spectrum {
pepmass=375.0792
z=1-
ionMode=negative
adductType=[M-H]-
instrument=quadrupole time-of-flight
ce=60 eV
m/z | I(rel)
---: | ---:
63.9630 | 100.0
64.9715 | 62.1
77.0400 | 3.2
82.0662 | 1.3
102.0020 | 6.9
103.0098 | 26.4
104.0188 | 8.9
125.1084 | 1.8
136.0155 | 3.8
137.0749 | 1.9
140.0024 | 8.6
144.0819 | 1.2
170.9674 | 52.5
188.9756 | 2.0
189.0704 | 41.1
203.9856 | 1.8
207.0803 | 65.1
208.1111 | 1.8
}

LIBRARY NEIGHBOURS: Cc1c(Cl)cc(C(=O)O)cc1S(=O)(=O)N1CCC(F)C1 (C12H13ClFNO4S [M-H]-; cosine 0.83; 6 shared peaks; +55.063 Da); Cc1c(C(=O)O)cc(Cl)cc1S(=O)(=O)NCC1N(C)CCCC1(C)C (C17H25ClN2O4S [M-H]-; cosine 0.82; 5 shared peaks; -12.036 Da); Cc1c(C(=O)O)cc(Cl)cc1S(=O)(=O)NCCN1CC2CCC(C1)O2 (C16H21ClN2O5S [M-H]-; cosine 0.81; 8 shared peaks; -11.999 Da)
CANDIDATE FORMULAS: C15H21ClN2O5S (+1.3 ppm), C18H14F6O2 (-8.8 ppm), C17H23ClFO2PS (+9.5 ppm); 163 CHNOPSFCl formulas within 10 ppm
FORMULA: C15H21ClN2O5S
SMILES: Cc1c(C(=O)O)cc(Cl)cc1S(=O)(=O)NC(C)CN1CCOCC1
